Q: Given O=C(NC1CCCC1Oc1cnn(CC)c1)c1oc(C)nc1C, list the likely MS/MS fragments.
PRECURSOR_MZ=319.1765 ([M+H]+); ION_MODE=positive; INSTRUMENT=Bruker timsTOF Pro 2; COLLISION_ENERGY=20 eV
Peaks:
major: 124.0397 [C6H6NO2+], 207.1135 [C11H15N2O2+], 319.1771 [C16H23N4O3+] | moderate: 96.0448 [C5H6NO+], 113.0713 [C5H9N2O+], 141.0663 [C6H9N2O2+], 222.1248 [C11H16N3O2+] | minor: 179.1185 [C10H15N2O+]
